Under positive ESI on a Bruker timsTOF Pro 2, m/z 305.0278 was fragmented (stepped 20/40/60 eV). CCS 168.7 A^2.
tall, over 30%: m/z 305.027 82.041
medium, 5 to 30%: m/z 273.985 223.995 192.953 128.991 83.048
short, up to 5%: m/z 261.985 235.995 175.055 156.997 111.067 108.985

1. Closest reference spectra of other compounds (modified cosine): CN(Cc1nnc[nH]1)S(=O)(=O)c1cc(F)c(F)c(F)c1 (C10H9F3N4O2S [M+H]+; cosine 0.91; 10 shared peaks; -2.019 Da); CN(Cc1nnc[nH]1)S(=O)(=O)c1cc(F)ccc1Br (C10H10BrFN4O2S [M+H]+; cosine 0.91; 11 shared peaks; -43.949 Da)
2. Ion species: [M+H]+
3. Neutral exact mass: 304.0197
4. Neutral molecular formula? C10H10ClFN4O2S
5. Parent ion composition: C10H11ClFN4O2S+
6. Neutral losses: CH5N (methylamine) to 273.985
7. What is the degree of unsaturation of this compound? 7
8. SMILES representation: CN(Cc1nnc[nH]1)S(=O)(=O)c1cc(F)cc(Cl)c1
